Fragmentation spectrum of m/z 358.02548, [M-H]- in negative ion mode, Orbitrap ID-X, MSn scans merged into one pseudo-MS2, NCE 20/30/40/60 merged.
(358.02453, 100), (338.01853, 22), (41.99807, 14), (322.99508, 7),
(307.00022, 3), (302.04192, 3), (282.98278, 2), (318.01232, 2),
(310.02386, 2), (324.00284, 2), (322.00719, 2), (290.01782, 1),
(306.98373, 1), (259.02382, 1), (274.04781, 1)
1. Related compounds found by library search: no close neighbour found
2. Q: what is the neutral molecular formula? C16H10ClF4NO2
3. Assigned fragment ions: 338.01853 C16H8ClF3NO2-, 322.99508 C15H5ClF3NO2-, 307.00022 C15H5ClF3NO-, 41.99807 CNO-
4. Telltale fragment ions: 41.99807 = cyanate
5. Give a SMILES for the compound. COc1ccc(Cl)cc1C1(F)C(=O)Nc2cc(C(F)(F)F)ccc21
6. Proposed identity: Flindokalner
